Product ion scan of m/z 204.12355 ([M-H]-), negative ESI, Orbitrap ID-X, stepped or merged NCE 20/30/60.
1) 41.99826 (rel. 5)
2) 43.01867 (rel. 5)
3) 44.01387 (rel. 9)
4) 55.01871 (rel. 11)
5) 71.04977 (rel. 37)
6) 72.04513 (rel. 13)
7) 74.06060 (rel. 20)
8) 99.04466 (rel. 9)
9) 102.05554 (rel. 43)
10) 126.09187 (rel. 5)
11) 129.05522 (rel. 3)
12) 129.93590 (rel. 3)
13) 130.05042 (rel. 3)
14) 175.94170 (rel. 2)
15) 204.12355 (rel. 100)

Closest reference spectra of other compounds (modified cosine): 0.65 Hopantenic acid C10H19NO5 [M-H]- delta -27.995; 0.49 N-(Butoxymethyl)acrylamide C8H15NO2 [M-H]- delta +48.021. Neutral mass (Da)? 205.1314. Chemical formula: C9H19NO4. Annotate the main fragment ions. 102.05554 C4H8NO2-, 99.04466 C5H7O2-, 74.06060 C3H8NO-, 72.04513 C3H6NO-, 71.04977 C4H7O-, 55.01871 C3H3O-, 44.01387 CH2NO-, 41.99826 CNO-. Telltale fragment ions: 41.99826 = cyanate. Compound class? Lipids and lipid-like molecules > Fatty Acyls > Fatty amides. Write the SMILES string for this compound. CC(C)(CO)C(O)C(=O)NCCCO.
